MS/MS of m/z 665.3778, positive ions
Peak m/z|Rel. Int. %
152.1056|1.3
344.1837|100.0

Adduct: [2M+Na]+
Formula: C18H27NO4
Precursor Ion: C36H54N2NaO8+
Fragments: 344.1837 C18H27NNaO4+
Rdbe: 6
Smiles: CCOCC1CCN(C(=O)C(Oc2ccccc2)C(C)(C)O)C1
Instrument: Bruker timsTOF Pro 2
Collision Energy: 40 eV
Ccs: 259.3
